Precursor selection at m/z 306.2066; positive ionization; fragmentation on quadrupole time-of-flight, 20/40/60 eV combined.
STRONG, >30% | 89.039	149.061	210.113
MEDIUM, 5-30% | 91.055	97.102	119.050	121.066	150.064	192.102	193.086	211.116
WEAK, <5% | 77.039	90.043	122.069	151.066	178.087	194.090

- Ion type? [M+H]+
- Formula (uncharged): C18H27NO3
- Determine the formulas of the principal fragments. 210.113 C11H16NO3+, 149.061 C9H9O2+, 89.039 C7H5+
- Functional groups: amide; methoxy; benzene ring
- Title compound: 3-(methoxymethyl)-N-{2-[(2-methylcyclohexyl)oxy]ethyl}benzamide
- Annotation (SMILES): COCc1cccc(C(=O)NCCOC2CCCCC2C)c1
